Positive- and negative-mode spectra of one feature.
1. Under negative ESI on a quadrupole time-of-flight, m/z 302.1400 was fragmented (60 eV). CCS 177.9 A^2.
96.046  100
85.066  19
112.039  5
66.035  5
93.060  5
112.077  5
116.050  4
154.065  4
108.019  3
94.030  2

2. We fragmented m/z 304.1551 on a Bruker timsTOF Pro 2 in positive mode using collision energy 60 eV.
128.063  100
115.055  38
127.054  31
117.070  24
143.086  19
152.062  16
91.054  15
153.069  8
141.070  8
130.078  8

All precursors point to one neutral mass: 303.1473 from 302.1400 as [M-H]-; 303.1478 from 304.1551 as [M+H]+.
Formula	C17H21NO4
Fragments	from the [M-H]- precursor, 112.077 C6H10NO-; 112.039 C5H6NO2-; 96.046 C5H6NO-; 85.066 C5H9O-; 66.035 C4H4N-
Smiles	C1C(O)CC1C(=O)N1CCC(c2ccccc2C(=O)O)CC1
